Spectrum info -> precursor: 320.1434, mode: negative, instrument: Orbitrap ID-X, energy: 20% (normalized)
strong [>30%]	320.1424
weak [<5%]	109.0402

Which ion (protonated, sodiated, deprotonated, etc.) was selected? [M-H]-. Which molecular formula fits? C16H23N3O2S. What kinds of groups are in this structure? amide; piperidine; thiazole. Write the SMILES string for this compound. C1(C(=O)Nc2nc(CC(=O)N3CCCCC3CC)cs2)CC1.
